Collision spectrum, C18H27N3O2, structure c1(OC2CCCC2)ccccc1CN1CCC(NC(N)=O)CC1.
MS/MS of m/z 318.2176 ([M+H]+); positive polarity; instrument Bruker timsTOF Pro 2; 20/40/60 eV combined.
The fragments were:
77.0395 14 C6H5+
79.0552 8 C6H7+
107.0500 100 C7H7O+
175.1127 18 C12H15O+
275.2132 7 C17H27N2O+
318.2182 59 C18H28N3O2+
CCS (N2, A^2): 174.9
